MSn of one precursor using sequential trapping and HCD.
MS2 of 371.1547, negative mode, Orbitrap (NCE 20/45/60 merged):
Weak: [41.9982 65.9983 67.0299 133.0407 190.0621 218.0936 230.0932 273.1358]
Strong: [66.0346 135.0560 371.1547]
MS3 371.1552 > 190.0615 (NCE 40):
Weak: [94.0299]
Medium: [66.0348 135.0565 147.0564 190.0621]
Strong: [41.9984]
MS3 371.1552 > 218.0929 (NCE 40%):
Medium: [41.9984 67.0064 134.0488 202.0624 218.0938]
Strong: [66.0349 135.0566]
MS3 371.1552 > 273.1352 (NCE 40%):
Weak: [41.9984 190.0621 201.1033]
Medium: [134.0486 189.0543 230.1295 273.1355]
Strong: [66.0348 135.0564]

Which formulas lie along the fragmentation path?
C19H23N4O2S- -(C10H15NS)-> C9H8N3O2-
C19H23N4O2S- -(C8H11NS)-> C11H12N3O2-
C19H23N4O2S- -(C5H6S)-> C14H17N4O2-
ADDUCT	[M-H]-
FORMULA	C19H24N4O2S
SMILES	O=C(NCC1CCN(Cc2cccs2)CC1)c1cc(=O)[nH]c(C2CC2)n1
